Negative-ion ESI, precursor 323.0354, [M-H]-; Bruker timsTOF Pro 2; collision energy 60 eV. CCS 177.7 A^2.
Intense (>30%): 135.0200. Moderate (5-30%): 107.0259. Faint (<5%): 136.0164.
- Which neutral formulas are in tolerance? C12H2F2N10 (-1.6 ppm), C15H14Cl2N2O2 (-1.7 ppm), C13H19Cl2O3P (-6.8 ppm), C9H6ClFN10O (+8.7 ppm), C12H15F2O4PS (+9.3 ppm); 107 CHNOPSFCl formulas within 10 ppm
- What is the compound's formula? C15H14Cl2N2O2
- Which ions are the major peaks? 135.0200 C6H3N2O2-; 107.0259 C5H3N2O-
- Compound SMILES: CCC(=O)Nc1ccc(=O)n(Cc2ccc(Cl)c(Cl)c2)c1
